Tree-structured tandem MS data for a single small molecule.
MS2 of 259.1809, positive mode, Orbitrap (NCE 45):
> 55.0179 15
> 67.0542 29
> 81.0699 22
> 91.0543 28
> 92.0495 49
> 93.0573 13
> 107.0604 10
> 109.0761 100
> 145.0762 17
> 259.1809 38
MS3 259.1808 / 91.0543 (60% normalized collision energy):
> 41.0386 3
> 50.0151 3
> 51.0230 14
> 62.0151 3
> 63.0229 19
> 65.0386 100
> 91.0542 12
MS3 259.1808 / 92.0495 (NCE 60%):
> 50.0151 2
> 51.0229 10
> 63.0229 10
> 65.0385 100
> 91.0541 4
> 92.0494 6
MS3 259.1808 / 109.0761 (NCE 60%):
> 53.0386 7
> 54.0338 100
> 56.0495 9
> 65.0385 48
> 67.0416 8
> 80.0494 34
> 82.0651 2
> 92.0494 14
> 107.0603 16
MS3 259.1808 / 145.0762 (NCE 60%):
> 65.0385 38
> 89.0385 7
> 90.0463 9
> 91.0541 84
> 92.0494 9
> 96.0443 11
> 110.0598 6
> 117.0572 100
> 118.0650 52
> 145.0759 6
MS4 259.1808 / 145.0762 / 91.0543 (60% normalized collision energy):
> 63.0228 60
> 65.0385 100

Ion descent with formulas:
C16H23N2O+, minus C9H16N2O gives C7H7+
C16H23N2O+, minus C10H17NO gives C6H6N+
C16H23N2O+, minus C10H14O gives C6H9N2+
C16H23N2O+, minus C7H14O gives C9H9N2+, minus C2H2N2 gives C7H7+
Q: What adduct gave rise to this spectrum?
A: [M+H]+
Q: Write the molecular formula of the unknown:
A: C16H22N2O
Q: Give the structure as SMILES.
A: c1ccncc1CNC(=O)C1CC1C1CCCCC1
